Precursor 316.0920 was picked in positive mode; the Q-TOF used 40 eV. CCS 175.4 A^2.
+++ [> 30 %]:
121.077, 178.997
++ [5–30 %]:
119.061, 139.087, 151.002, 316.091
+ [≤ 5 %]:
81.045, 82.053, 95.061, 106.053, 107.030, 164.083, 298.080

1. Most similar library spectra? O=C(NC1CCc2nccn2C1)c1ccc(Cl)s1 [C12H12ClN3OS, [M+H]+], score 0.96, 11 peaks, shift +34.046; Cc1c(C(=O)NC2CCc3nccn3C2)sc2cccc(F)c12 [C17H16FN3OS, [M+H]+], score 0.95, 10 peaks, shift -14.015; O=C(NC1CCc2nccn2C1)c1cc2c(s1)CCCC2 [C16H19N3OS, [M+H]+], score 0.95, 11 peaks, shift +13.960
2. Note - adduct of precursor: [M+H]+
3. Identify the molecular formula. C16H14FN3OS
4. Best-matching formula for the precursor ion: C16H15FN3OS+
5. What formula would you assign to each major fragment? 178.997 C9H4FOS+; 151.002 C8H4FS+; 106.053 C6H6N2+; 82.053 C4H6N2+
6. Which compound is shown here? 4-fluoro-N-{5H,6H,7H,8H-imidazo[1,2-a]pyridin-6-yl}-1-benzothiophene-2-carboxamide
7. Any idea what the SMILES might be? O=C(NC1CCc2nccn2C1)c1cc2c(F)cccc2s1
